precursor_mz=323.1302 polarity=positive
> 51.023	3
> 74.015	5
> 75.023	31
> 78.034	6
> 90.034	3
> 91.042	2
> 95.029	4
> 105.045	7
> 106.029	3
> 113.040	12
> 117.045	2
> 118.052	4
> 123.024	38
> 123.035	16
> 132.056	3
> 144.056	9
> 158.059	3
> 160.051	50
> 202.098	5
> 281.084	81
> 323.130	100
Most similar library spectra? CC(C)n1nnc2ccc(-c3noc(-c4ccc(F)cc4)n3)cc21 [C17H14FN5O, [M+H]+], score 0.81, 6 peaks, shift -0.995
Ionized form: [M+H]+
Possible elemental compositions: C18H15FN4O (-0.2 ppm), C10H16F6N4O (+0.3 ppm), C12H23ClN4O2S (-0.3 ppm), C10H17ClF2N8 (-1.1 ppm), C11H12F2N10 (+4.6 ppm); 26 CHNOPSFCl formulas within 5 ppm
Which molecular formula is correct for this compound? C18H15FN4O
Precursor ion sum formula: C18H16FN4O+
Observed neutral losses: C3H6 (propene) to 281.084
Detected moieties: benzene ring, imidazole, aryl fluoride
Translate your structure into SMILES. CCCn1cnc2ccc(-c3noc(-c4ccccc4F)n3)cc21
Identity: 6-[5-(2-FLUOROPHENYL)-1,2,4-OXADIAZOL-3-YL]-1-PROPYL-1H-1,3-BENZODIAZOLE
Instrument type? Orbitrap ID-X, MSn scans merged into one pseudo-MS2
Energy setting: merged NCE 20/40/45/60
